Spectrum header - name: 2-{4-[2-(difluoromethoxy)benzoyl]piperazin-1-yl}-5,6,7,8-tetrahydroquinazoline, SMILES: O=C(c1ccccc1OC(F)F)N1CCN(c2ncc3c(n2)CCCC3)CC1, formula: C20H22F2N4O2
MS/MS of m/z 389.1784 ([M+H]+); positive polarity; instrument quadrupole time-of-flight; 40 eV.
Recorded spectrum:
mz,RelativeIntensity,annotation
95.030,5,
121.029,3,C7H5O2+
123.025,22,
171.026,100,C8H5F2O2+
176.119,3,
202.134,44,C12H16N3+
229.146,4,
249.152,2,
